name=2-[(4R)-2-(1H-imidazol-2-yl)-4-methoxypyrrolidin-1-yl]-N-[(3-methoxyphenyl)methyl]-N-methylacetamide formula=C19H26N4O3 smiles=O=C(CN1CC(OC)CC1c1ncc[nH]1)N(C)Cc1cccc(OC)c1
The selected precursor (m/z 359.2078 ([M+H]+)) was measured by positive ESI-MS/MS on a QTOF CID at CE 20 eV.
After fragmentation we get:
msms <- data.frame(mz = c(291.171, 359.208, 180.114, 259.145, 152.108, 208.109, 121.065),
  y = c(100, 53, 26, 20, 16, 13, 8))
CCS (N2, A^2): 187.1
